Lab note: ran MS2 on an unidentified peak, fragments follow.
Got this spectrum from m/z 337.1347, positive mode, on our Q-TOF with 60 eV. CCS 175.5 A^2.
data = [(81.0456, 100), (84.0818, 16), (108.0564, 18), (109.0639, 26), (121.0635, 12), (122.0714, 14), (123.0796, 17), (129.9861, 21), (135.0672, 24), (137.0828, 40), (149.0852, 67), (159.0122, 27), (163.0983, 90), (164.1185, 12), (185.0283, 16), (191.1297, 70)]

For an [M+H]+ ion, the uncharged species has mass 337.1347 - 1.0073 = 336.1274 Da.
formula_candidates=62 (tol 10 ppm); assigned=C15H18ClFN6; error=+2.6 ppm; rdbe=9
How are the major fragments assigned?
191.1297 C10H15N4+, loss of C5H4ClFN2
163.0983 C8H11N4+, loss of C7H8ClFN2
159.0122 C6H5ClFN2+, loss of C9H14N4
137.0828 C6H9N4+, loss of C9H10ClFN2
81.0456 C4H5N2+, loss of C11H14ClFN4
These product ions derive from CNc1cc(N2CCCC2CNc2ncc(Cl)cc2F)ncn1, molecular formula C15H18ClFN6.
